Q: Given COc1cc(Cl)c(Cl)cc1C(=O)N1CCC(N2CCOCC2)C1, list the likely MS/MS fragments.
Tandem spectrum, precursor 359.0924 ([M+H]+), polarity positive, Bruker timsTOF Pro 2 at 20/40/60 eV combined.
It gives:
30-100%: [202.9669 [C8H5Cl2O2+] / 359.0930 [C16H21Cl2N2O3+]]
5-30%: [159.9485 [C6H2Cl2O+] / 187.9433 [C7H2Cl2O2+] / 272.0244 [C12H12Cl2NO2+] / 144.9616 [C6H3Cl2+]]
0-5%: [331.0616 [C14H17Cl2N2O3+] / 111.0007 [C6H4Cl+]]
CCS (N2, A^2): 179.2
